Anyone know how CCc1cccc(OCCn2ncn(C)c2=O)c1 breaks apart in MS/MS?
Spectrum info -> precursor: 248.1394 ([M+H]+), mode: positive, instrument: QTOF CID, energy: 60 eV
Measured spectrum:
65.0388  7%; 69.0445  26%; 77.0385  100%; 78.0466  4%; 79.0533  21%; 91.0549  33%; 99.0428  5%; 103.0518  8%; 103.0552  18%; 107.0484  6%; 126.0657  32%
